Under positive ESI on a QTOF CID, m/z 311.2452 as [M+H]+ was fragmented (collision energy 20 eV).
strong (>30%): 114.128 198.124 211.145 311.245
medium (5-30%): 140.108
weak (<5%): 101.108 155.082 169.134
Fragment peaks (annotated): 211.145 C11H19N2O2+; 198.124 C9H16N3O2+; 140.108 C8H14NO+; 114.128 C7H16N+; 101.108 C5H13N2+
How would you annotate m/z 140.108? C8H14NO+
The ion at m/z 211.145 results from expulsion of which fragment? C5H12N2
Formula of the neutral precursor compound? C16H30N4O2
Functional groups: amide; tertiary amine; urea; piperidine; piperazine
What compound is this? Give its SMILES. C1CN(C(=O)NCCC(=O)N2CCN(C)CC2)CC(C)(C)C1
Name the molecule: 3,3-dimethyl-N-[3-(4-methylpiperazin-1-yl)-3-oxopropyl]piperidine-1-carboxamide
